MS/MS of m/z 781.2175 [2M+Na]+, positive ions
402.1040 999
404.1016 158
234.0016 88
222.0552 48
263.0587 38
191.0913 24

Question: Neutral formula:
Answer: C16H21N5O2S2
Question: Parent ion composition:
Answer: C32H42N10NaO4S4+
Question: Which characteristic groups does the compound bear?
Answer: amide, thioether, morpholine, thiophene
Question: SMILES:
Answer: n1nc(N2CCOCC2)n(C)c1SCC(=O)N1CCc2sccc2C1
Question: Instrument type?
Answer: Bruker timsTOF Pro 2
Question: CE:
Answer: 60 eV
Question: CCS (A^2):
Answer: 264.7
